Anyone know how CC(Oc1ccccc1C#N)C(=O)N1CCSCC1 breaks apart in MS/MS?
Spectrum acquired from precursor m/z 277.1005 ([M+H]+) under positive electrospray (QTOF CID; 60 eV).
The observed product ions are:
+++ (above 30% of base peak): [102.035 [C7H4N+], 120.045 [C7H6NO+], 91.054 [C7H7+], 74.006 [C2H4NS+]]
++ (5-30%): [146.060 [C9H8NO+], 92.051, 77.039 [C6H5+], 88.022 [C3H6NS+], 75.023 [C6H3+], 76.020 [C2H6NS+], 130.040 [C9H6O+], 117.057 [C8H7N+], 116.050 [C8H6N+], 104.052 [C4H10NS+], 85.011 [C4H5S+], 118.065 [C8H8N+]]
Collision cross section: 158.5
